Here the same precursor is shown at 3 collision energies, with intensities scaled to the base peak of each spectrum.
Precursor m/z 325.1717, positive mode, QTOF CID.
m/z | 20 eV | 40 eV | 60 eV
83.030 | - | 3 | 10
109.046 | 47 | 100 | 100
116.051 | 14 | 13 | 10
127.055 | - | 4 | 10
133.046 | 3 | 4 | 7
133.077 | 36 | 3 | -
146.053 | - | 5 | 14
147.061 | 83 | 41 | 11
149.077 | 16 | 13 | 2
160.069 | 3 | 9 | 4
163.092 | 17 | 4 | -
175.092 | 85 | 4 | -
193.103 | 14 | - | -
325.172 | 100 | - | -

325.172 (C20H22FN2O+) is most intense at low collision energy but is overtaken by 109.046 (C7H6F+) at high collision energy.
- What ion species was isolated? [M+H]+
- Identify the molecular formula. C20H21FN2O
- Top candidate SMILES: N#Cc1ccc(CNCC2(c3ccc(F)cc3)CCOCC2)cc1
- Name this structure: 4-[({[4-(4-fluorophenyl)oxan-4-yl]methyl}amino)methyl]benzonitrile
